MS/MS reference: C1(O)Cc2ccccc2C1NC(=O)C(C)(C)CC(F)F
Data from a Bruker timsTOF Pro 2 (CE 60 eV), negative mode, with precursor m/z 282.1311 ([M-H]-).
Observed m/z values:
> 30 %: [140.050, 130.041, 128.050, 116.053, 116.050, 80.051]
5–30 %: [180.080, 156.044, 146.064, 144.045, 140.054, 130.066, 130.045, 128.053, 108.044, 82.066]
Ion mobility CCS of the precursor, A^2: 162.2
